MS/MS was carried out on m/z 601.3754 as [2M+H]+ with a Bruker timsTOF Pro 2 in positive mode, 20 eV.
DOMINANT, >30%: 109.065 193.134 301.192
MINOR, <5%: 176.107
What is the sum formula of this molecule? C18H24N2O2. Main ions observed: 301.192 C18H25N2O2+; 193.134 C11H17N2O+; 109.065 C7H9O+. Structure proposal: c1cc(CNCc2ccc(CC)o2)cc(NC(=O)C(C)C)c1. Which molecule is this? N-[3-({[(5-ethylfuran-2-yl)methyl]amino}methyl)phenyl]-2-methylpropanamide.
